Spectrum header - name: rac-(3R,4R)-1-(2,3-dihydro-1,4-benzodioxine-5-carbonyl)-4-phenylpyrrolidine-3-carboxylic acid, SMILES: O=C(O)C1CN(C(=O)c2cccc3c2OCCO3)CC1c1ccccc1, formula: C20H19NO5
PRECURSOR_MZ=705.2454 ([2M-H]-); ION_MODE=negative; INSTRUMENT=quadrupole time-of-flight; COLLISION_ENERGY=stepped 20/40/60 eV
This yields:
117.071 / 11, 178.051 / 5, 352.120 / 100
Collision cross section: 255.5
